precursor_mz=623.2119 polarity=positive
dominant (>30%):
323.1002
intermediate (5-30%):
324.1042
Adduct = [2M+Na]+
Formula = C16H16N2O4
Instrument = Bruker timsTOF Pro 2
Collision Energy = 20 eV
Ccs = 235.0
